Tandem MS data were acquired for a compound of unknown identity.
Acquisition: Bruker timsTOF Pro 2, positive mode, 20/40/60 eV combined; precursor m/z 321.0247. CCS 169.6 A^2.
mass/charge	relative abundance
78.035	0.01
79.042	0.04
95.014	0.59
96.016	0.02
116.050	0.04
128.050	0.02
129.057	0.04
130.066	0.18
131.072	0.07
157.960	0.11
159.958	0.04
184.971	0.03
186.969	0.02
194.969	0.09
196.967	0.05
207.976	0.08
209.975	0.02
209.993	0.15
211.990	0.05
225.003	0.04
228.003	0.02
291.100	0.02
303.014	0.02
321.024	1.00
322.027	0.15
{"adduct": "[M+H]+", "neutral_mass": "320.0160", "precursor_ion": "C14H14BrN2O2+", "fragments": "209.993 C9H9BrN+; 207.976 C9H7BrN+; 194.969 C8H6BrN+; 157.960 C5H5BrN+; 130.066 C9H8N+; 129.057 C9H7N+; 116.050 C8H6N+; 95.014 C5H3O2+", "formula": "C14H13BrN2O2", "rdbe": "9", "groups": "amide, pyridine, furan, aryl bromide", "smiles": "n1cc(Br)cc(C(NC(=O)c2ccoc2)C2CC2)c1"}
